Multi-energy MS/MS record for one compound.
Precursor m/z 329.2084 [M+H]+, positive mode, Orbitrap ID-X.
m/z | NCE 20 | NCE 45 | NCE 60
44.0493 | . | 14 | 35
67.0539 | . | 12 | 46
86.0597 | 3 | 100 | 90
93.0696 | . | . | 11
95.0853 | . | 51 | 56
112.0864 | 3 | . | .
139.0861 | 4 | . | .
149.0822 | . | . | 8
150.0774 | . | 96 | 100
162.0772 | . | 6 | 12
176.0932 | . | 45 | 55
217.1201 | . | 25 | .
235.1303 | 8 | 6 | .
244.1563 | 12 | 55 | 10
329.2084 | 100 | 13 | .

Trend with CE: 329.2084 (C17H25N6O+) dominant early, 150.0774 (C6H8N5+) dominant late.
{"fragments": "244.1563 C13H18N5+; 217.1201 C10H13N6+; 176.0932 C8H10N5+; 162.0772 C7H8N5+; 150.0774 C6H8N5+; 95.0853 C7H11+; 93.0696 C7H9+; 86.0597 C4H8NO+", "formula": "C17H24N6O", "smiles": "CC(=O)N1CCN(c2ncnc3c2cnn3C)CC12CCCCC2"}
